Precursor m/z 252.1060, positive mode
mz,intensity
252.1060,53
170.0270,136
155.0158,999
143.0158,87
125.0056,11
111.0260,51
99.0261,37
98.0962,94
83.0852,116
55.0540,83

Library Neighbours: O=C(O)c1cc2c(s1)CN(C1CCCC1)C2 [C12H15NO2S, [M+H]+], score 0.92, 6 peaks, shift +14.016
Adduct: [M+H]+
Formula: C13H17NO2S
Fragments: 170.0270 C7H8NO2S+, 155.0158 C7H7O2S+, 83.0852 C6H11+
Smiles: O=C(O)c1cc2c(s1)CN(C1CCCCC1)C2
Instrument: Orbitrap ID-X
Collision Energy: NCE 30%
